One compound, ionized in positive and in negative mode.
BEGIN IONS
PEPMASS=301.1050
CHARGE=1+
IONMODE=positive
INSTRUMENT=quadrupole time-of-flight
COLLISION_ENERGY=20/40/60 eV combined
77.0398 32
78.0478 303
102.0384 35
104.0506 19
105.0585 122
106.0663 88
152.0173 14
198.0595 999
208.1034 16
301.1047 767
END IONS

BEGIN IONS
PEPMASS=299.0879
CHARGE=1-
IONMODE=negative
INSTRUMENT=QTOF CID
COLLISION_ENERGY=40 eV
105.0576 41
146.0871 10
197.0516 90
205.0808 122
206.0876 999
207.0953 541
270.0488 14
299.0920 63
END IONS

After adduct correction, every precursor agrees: 300.0977 from 301.1050 as [M+H]+, 300.0952 from 299.0879 as [M-H]-.
Question: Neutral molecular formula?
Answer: C13H20N2O2S2
Question: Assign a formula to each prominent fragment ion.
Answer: from the [M+H]+ precursor, 198.0595 C9H12NO2S+, 106.0663 C7H8N+, 105.0585 C7H7N+, 102.0384 C4H8NS+, 78.0478 C6H6+
Question: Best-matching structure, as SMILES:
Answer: CCS(=O)(=O)Nc1cccc(CN2CCSCC2)c1
